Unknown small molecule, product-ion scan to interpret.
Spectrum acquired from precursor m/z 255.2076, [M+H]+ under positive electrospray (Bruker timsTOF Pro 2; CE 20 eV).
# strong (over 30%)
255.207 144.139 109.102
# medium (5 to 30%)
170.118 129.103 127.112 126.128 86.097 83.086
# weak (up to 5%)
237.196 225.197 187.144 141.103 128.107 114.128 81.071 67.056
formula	C14H26N2O2
smiles	CC(C)C1OCCC1CNC(=O)NCC1CC1C
